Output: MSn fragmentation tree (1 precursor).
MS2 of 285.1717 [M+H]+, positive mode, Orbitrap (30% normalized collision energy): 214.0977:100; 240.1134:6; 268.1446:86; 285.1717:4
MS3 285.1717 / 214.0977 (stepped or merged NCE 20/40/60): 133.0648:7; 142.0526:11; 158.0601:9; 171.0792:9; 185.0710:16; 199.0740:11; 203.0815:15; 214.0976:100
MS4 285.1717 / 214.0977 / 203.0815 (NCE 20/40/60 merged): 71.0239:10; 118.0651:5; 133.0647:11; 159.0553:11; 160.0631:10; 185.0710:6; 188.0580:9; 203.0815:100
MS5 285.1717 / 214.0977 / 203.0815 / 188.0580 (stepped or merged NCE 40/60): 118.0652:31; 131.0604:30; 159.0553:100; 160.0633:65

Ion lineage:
C16H21N4O+, minus C4H9N gives C12H12N3O+
Question: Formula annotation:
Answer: C16H20N4O
Question: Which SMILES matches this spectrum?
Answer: c1cc(-c2ccc(OC)cc2)nc(N2CCC(N)CC2)n1
